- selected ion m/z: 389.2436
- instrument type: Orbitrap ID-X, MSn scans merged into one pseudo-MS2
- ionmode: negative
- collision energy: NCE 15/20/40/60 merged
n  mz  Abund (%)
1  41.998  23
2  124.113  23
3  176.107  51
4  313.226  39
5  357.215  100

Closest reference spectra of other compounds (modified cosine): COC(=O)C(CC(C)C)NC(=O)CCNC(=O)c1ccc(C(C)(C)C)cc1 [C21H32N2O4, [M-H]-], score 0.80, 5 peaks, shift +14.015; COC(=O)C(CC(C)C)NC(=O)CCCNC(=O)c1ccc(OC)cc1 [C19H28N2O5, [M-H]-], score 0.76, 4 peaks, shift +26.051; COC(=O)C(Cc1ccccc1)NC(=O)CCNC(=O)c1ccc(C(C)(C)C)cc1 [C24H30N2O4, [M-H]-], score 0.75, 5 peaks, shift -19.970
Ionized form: [M-H]-
Molecule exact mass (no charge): 390.2519
Possible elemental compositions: C20H36F2N2OS (-2.0 ppm), C22H37ClF2O (+2.0 ppm), C22H34N2O4 (-2.5 ppm); 16 CHNOPSFCl formulas within 5 ppm
What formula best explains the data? C22H34N2O4
For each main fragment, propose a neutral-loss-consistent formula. 357.215 C21H29N2O3-; 313.226 C20H29N2O-; 176.107 C11H14NO-
Does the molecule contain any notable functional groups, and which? ester, amide, methoxy, benzene ring
SMILES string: CC(C)(C)c1ccc(C(=O)NCCCC(=O)NC(CC(C)C)C(=O)OC)cc1
